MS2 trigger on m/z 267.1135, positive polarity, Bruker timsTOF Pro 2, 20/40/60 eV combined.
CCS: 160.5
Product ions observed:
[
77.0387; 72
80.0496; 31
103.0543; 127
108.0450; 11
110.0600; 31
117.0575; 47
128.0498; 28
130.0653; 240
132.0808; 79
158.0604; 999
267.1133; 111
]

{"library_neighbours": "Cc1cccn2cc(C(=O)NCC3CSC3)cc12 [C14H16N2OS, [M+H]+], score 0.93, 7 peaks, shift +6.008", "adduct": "[M+H]+", "formula": "C16H14N2O2", "fragments": "158.0604 C10H8NO+; 132.0808 C9H10N+; 130.0653 C9H8N+", "diagnostic_ions": "130.0653 = indolylmethyl (quinolinium), 77.0387 = phenyl", "smiles": "Cc1[nH]c2ccccc2c1C(=O)Nc1ccccc1O"}
